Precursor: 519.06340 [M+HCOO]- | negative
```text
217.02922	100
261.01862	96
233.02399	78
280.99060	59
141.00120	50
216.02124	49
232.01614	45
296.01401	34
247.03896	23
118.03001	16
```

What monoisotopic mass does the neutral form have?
474.0652
Which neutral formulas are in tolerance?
C22H19ClN2O6S (-0.1 ppm), C12H15Cl2F3N10O3 (-1.2 ppm), C15H16ClF5N6O2S (-2.6 ppm); 242 CHNOPSFCl formulas within 5 ppm
Q: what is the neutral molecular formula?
C22H19ClN2O6S
Which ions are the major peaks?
296.01401 C13H11ClNO3S-, 141.00120 C6H5O2S-, 118.03001 C7H4NO-
2D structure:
COc1ccc(Cl)cc1N(CC(=O)Nc1ccc2c(c1)OCO2)S(=O)(=O)c1ccccc1
Instrument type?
Orbitrap ID-X
Energy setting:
60% (normalized)
